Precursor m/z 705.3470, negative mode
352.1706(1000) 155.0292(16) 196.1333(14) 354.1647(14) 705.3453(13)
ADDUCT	[2M-H]-
FORMULA	C17H27N3O3S
PRECURSOR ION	C34H53N6O6S2-
SMILES	CC1CC(C)(C)CC(CO)(NC(=O)Nc2nc3c(s2)COCC3)C1
NAME	1-[1-(hydroxymethyl)-3,3,5-trimethylcyclohexyl]-3-{4H,6H,7H-pyrano[4,3-d][1,3]thiazol-2-yl}urea
INSTRUMENT	Bruker timsTOF Pro 2
COLLISION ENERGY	20 eV
CCS	259.7
